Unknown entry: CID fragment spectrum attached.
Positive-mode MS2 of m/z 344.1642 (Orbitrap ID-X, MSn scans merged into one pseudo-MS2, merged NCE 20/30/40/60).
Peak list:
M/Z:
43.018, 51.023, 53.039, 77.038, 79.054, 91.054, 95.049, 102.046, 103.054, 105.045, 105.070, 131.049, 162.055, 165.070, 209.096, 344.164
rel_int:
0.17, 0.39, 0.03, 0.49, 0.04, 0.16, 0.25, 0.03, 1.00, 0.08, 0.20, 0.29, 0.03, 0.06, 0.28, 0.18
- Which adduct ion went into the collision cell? [M+H]+
- Exact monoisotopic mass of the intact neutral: 343.1572
- Assign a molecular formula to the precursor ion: C23H22NO2+
- Label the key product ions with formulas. 209.096 C15H13O+; 131.049 C9H7O+; 105.070 C8H9+; 103.054 C8H7+; 77.038 C6H5+
- Interpret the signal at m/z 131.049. C9H7O+
- Neutral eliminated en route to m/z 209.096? C8H9NO
- Diagnostic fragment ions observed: 91.054 = benzyl/tropylium, 77.038 = phenyl
- Neutral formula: C23H21NO2
- Anyone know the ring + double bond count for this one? 14
- Structural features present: amide; ketone; benzene ring
- Putative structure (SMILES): CC(=O)c1cccc(NC(=O)c2ccccc2CCc2ccccc2)c1
